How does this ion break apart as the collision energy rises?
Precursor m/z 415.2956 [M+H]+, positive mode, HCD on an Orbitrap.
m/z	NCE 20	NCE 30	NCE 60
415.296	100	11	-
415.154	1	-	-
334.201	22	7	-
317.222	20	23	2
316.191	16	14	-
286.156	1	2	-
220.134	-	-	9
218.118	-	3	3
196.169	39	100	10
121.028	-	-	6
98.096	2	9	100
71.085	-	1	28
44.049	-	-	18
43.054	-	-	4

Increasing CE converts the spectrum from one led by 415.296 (C25H39N2O3+) to one led by 98.096 (C6H12N+).
Note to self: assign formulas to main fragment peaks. 317.222 C19H29N2O2+; 316.191 C19H26NO3+; 196.169 C12H22NO+; 98.096 C6H12N+; 71.085 C5H11+; 44.049 C2H6N+
State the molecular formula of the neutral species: C25H38N2O3
Which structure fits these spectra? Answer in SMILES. CCC(CC)C(=O)N1CCCC(COc2ccc(C(=O)N3CCC(C)CC3)cc2)C1
What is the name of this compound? 2-ETHYL-1-(3-{[4-(4-METHYLPIPERIDINE-1-CARBONYL)PHENOXY]METHYL}PIPERIDIN-1-YL)BUTAN-1-ONE
